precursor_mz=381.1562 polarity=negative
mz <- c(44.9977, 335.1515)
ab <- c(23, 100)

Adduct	[M+HCOO]-
Formula	C19H20N4O2
Fragments	335.1515 C19H19N4O2-
Groups	amide, phenol, benzene ring, pyridine, pyrazole
Smiles	CC(C)n1ncc2cc(C(=O)N3CCc4ccc(O)cc4C3)cnc21
Instrument	Orbitrap ID-X
Collision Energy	15% (normalized)
